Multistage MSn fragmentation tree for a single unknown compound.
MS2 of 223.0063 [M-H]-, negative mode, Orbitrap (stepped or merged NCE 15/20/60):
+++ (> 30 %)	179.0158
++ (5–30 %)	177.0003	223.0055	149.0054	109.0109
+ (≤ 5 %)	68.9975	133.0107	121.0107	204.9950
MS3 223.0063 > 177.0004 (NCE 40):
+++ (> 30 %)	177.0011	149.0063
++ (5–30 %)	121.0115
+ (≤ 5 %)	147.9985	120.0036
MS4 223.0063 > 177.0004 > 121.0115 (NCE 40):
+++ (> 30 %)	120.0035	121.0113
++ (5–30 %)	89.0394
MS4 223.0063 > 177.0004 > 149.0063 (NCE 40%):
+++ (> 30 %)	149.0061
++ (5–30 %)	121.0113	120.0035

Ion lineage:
C10H7O4S- -(CH2O2)-> C9H5O2S- -(C2O2)-> C7H5S-
C10H7O4S- -(CH2O2)-> C9H5O2S- -(CO)-> C8H5OS-
Identify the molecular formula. C10H8O4S. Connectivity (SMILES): O=C(O)C(O)c1ccc(O)c2ccsc12.
